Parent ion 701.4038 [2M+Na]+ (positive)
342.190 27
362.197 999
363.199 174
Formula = C16H26FN5O2
Instrument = Bruker timsTOF Pro 2
Collision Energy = 20/40/60 eV combined
Ccs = 251.2
